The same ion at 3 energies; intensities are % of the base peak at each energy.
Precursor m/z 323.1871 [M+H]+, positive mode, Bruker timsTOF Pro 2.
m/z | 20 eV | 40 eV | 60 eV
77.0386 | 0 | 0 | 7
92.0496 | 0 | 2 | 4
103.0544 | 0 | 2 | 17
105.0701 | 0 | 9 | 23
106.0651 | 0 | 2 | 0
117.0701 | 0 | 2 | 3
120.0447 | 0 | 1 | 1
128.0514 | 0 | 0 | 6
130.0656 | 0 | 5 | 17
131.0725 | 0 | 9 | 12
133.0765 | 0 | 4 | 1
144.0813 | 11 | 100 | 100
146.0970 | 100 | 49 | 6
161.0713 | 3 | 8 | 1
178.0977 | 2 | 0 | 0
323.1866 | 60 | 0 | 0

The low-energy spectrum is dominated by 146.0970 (C10H12N+), the high-energy spectrum by 144.0813 (C10H10N+).
1. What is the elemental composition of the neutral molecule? C19H22N4O
2. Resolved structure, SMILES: Cc1ncc(C(=O)NC2CN(C)Cc3ccccc32)c(C2CC2)n1
